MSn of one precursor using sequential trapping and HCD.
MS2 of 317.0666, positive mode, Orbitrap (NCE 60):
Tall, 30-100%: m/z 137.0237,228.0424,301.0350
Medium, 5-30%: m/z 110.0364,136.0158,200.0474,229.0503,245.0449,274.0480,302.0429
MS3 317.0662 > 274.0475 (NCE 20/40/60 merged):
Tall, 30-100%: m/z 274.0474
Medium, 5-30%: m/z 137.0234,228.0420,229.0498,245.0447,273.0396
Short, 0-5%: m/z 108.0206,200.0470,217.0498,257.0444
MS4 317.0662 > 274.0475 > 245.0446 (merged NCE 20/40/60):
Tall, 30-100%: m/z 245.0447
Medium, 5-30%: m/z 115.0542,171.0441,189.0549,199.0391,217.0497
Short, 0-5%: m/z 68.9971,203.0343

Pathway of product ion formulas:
C16H13O7+ -(C2H3O)-> C14H10O6+ -(CHO)-> C13H9O5+
{"adduct": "[M+H]+", "formula": "C16H12O7", "smiles": "COc1c(-c2ccc(O)c(O)c2)oc2cc(O)cc(O)c2c1=O", "name": "3-O-Methylquercetin"}
